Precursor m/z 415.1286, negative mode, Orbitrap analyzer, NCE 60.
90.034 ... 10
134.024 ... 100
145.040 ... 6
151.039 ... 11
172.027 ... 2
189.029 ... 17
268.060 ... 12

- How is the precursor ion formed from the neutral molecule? [M-H]-
- What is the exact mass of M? 416.1372
- Candidate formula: C24H20N2O5
- Assigned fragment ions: 189.029 C9H5N2O3-, 151.039 C8H7O3-, 145.040 C8H5N2O-
- The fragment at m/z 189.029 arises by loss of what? C15H14O2
- Molecule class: Azoles / Pyrazoles
- Give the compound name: methyl 4-({3-[4-(benzyloxy)-2-hydroxyphenyl]-1H-pyrazol-4-yl}oxy)benzoate
- Write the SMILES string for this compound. COC(=O)c1ccc(Oc2cn[nH]c2-c2ccc(OCc3ccccc3)cc2O)cc1
